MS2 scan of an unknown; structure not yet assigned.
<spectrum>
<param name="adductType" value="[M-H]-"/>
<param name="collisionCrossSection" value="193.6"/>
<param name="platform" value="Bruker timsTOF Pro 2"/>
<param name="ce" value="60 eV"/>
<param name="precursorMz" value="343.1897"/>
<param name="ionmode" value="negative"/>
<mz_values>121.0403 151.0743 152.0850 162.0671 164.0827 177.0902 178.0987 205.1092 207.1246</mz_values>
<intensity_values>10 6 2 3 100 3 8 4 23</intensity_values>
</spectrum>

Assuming [M-H]-, subtracting the adduct gives 343.1897 + 1.0073 = 344.1970 Da for the neutral.
Of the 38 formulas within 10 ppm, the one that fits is C17H24N6O2 (+2.6 ppm, RDBE 9).
Identify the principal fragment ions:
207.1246 C10H15N4O-, loss of C7H8N2O
205.1092 C10H13N4O-, loss of C7H10N2O
178.0987 C9H12N3O-, loss of C8H11N3O
164.0827 C8H10N3O-, loss of C9H13N3O
121.0403 C6H5N2O-, loss of C11H18N4O
Output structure Cc1c(CC(=O)N2CCC(c3cc(O)nc(N(C)C)n3)C2)cnn1C, formula C17H24N6O2.
